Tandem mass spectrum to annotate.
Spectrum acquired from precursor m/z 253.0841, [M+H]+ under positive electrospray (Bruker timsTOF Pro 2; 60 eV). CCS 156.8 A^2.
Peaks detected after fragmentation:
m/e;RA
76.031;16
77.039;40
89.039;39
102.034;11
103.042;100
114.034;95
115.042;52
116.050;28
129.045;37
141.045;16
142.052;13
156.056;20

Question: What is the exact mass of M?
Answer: 252.0760
Question: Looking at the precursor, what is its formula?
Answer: C12H9N6O+
Question: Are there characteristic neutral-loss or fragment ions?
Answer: 77.039 = phenyl
Question: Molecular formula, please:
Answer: C12H8N6O
Question: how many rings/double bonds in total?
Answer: 12
Question: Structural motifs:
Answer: nitrile; benzene ring; pyrimidine
Question: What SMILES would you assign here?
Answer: N#CCn1cnc2c(nnn2-c2ccccc2)c1=O
